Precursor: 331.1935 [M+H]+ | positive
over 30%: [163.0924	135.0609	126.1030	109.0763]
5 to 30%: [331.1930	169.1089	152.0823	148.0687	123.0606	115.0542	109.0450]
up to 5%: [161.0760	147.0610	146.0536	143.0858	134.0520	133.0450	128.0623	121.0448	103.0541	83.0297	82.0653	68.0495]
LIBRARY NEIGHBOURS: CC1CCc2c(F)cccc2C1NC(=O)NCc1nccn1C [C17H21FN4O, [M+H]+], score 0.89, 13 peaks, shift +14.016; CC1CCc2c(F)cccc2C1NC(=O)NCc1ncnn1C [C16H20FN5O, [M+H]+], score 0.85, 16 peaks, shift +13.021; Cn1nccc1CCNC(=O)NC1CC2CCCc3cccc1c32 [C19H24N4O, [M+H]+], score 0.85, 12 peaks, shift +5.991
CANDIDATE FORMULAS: C18H23FN4O (+1.9 ppm), C11H28FN4O4P (+9.1 ppm), C9H27ClN8O3 (-9.8 ppm); 30 CHNOPSFCl formulas within 10 ppm
FORMULA: C18H23FN4O
PRECURSOR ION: C18H24FN4O+
FRAGMENTS: 169.1089 C7H13N4O+, 163.0924 C11H12F+, 135.0609 C9H8F+, 126.1030 C6H12N3+, 109.0763 C6H9N2+
SMILES: CC1CCc2c(F)cccc2C1NC(=O)NCCc1cnn(C)c1
NAME: 1-(5-fluoro-2-methyl-1,2,3,4-tetrahydronaphthalen-1-yl)-3-[2-(1-methyl-1H-pyrazol-4-yl)ethyl]urea
INSTRUMENT: Bruker timsTOF Pro 2
COLLISION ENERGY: 20/40/60 eV combined
CCS: 170.5
